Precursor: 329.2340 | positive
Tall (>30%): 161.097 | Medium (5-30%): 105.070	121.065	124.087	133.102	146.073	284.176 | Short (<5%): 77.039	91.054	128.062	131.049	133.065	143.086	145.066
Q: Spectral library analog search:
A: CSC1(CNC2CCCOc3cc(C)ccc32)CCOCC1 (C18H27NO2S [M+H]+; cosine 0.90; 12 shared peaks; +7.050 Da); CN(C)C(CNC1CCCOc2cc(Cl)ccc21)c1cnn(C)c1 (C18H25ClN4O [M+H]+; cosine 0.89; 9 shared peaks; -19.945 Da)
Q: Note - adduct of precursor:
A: [M+H]+
Q: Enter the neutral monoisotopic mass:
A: 328.2263
Q: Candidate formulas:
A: C11H30ClFN8 (+0.4 ppm), C19H28N4O (+1.3 ppm), C19H36S2 (+2.7 ppm), C14H28F4N4 (+5.2 ppm); 14 CHNOPSFCl formulas within 10 ppm
Q: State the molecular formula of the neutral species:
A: C19H28N4O
Q: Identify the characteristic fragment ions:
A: 91.054 = benzyl/tropylium
Q: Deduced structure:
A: Cc1ccc2c(c1)OCCCC2NCC(c1cnn(C)c1)N(C)C
Q: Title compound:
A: N-[2-(dimethylamino)-2-(1-methyl-1H-pyrazol-4-yl)ethyl]-8-methyl-2,3,4,5-tetrahydro-1-benzoxepin-5-amine
Q: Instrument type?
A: Bruker timsTOF Pro 2
Q: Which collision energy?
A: stepped 20/40/60 eV
Q: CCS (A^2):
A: 178.9
